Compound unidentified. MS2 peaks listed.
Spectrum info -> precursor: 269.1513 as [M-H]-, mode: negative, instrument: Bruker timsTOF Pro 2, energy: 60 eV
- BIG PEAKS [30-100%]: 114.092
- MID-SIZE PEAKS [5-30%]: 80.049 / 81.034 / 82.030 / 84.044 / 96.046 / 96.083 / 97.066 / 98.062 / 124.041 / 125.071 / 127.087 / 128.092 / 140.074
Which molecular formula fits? C13H22N2O4
Give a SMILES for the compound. CN1CC(NC(=O)CC(C)(C)CC(=O)O)CCC1=O
